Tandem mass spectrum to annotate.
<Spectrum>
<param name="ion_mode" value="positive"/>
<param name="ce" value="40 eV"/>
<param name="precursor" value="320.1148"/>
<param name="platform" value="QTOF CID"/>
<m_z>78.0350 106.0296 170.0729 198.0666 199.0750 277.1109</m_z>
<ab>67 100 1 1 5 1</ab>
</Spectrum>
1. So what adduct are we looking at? [M+H]+
2. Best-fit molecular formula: C17H13N5O2
3. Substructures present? benzene ring, pyridine, imidazole
4. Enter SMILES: Cc1c[nH]c(=O)n1-c1cccc(-c2noc(-c3cccnc3)n2)c1
